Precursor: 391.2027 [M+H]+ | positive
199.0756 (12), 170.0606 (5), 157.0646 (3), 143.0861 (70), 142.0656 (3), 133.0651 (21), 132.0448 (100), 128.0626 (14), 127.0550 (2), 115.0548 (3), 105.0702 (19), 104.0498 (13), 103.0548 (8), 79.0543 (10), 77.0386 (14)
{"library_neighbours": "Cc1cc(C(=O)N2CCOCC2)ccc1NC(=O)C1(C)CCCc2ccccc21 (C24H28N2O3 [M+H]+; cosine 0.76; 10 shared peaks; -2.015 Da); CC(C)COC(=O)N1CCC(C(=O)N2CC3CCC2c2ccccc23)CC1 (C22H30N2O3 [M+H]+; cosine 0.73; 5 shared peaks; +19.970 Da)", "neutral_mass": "390.1943", "formula": "C24H26N2O3", "fragments": "143.0861 C11H11+; 133.0651 C9H9O+; 132.0448 C8H6NO+", "rdbe": "13", "smiles": "CCN(Cc1ccccc1NC(=O)c1ccc(-c2ccc(CC)cc2)o1)C(C)=O", "instrument": "Bruker timsTOF Pro 2", "collision_energy": "60 eV", "ccs": "205.1"}
